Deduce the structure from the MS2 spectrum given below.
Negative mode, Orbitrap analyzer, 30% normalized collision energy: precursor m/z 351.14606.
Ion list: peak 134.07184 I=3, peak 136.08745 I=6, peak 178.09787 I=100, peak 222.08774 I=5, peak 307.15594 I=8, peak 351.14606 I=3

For [M-H]- the neutral molecule weighs 351.14606 + 1.0073 = 352.1533.
Got 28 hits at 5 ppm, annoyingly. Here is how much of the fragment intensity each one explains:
C19H20N4O3 -0.6 ppm, 100%
C10H22FN8O3P -0.9 ppm, 100%
C13H21N8O2P +2.4 ppm, 100%
C16H21FN4O4 -3.8 ppm, 100%
Tied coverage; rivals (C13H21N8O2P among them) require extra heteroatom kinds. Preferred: C19H20N4O3, -0.6 ppm, RDBE 12.
Candidate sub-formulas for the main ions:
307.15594 C18H19N4O-, loss of carbon dioxide (CO2)
222.08774 C10H12N3O3-, loss of C9H7N
178.09787 C9H12N3O-, loss of C10H7NO2
136.08745 C7H10N3-, loss of C12H9NO3
134.07184 C7H8N3-, loss of C12H11NO3
Structure: CC1Cn2nc(C(=O)O)cc2CN1C(=O)CCc1c[nH]c2ccccc12 (C19H20N4O3).
